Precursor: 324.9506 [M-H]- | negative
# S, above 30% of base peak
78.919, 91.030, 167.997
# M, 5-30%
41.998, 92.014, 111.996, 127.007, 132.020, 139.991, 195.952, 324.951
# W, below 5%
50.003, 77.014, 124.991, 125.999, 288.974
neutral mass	325.9570
formula	C11H8BrClN4O
fragments	167.997 C6H3ClN3O-; 132.020 C6H2N3O-; 111.996 C5H3ClN-; 91.030 C5H3N2-; 78.919 Br-
smiles	c1(Cl)cccc(NNC(=O)c2cncc(Br)c2)n1
instrument	Orbitrap ID-X
collision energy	NCE 45%
